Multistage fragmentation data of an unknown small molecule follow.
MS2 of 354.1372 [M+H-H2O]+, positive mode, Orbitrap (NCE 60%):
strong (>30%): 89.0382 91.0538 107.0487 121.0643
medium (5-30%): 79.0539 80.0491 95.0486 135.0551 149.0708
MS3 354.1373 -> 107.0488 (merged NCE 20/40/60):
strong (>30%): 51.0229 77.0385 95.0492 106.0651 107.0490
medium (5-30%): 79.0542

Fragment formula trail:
C17H24NO5S+ -(C10H17NO4S)-> C7H7O+
1. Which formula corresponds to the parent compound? C17H25NO6S
2. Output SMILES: C(OC)c1cccc(S(=O)(=O)N2CCC(O)(C(C)(C)C(=O)O)CC2)c1
